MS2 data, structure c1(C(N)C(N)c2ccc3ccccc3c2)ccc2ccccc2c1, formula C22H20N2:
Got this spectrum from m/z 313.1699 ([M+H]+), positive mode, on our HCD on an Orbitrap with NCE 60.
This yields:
Mz 129.070, y 21, ann C10H9+
Mz 141.070, y 100, ann C11H9+
Mz 154.065, y 41, ann C11H8N+
Mz 167.073, y 20, ann C12H9N+
Mz 168.081, y 42, ann C12H10N+
Mz 277.101, y 19
Mz 278.109, y 36, ann C22H14+
Mz 279.117, y 36, ann C22H15+
